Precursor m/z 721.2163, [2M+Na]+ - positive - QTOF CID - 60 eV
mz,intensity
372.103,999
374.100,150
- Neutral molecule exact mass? 349.1130
- Anyone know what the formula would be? C13H23N3O4S2
- Degrees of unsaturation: 4
